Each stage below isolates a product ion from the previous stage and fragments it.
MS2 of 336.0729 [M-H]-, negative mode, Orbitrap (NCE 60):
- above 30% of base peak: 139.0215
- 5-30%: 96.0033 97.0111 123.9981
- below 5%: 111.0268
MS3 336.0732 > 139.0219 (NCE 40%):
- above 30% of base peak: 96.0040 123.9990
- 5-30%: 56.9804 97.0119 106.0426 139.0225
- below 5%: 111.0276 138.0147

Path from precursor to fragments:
C16H18NO3S2- -(C9H11NO2S)-> C7H7OS-
1. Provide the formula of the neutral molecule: C16H19NO3S2
2. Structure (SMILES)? c1(CCNS(=O)(=O)CCc2ccccc2)ccc(C(C)=O)s1
